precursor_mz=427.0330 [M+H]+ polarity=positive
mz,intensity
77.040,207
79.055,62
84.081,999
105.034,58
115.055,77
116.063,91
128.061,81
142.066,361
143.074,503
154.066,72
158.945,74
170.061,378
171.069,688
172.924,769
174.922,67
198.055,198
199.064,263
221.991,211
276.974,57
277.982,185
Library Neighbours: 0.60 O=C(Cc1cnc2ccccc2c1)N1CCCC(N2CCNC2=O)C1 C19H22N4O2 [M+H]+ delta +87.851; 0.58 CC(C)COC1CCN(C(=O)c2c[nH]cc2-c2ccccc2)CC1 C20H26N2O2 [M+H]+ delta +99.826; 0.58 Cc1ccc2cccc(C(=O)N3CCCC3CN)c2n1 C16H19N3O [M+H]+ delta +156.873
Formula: C17H19BrN2O4S
Smiles: Cc1ccc(S(=O)(=O)N2CCCCC2)cc1NC(=O)c1ccc(Br)o1
Instrument: Bruker timsTOF Pro 2
Collision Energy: 60 eV
Ccs: 188.9
